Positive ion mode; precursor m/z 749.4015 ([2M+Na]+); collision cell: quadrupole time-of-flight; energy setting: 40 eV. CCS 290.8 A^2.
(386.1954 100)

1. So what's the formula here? C21H25N5O
